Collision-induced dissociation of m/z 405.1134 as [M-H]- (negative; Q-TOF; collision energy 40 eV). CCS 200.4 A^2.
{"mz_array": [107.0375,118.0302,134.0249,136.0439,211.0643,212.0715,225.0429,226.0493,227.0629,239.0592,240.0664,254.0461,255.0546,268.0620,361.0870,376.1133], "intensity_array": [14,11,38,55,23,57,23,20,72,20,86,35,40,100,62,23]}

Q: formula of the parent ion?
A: C19H21N2O6S-
Q: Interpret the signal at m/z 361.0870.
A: C17H17N2O5S-
Q: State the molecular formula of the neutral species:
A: C19H22N2O6S
Q: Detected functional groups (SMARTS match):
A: amide; methoxy; sulfonamide; benzene ring
Q: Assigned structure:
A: c1(C(=O)Nc2ccc3c(c2)OCO3)ccc(OC)c(S(=O)(=O)N(CC)CC)c1
Q: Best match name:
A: N-(1,3-dioxaindan-5-yl)-3-(diethylsulfamoyl)-4-methoxybenzamide
